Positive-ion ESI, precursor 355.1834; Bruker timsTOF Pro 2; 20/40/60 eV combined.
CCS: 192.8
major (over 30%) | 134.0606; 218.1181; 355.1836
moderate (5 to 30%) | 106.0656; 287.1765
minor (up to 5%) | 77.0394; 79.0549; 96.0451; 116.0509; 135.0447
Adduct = [M+H]+
Formula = C18H24F2N2O3
Smiles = Cc1cc(C(=O)N2CCC(OC(F)F)C2)ccc1NC(=O)CC(C)C
